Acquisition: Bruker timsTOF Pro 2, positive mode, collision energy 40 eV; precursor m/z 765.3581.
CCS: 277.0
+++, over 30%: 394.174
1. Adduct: [2M+Na]+
2. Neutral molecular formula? C20H25N3O4
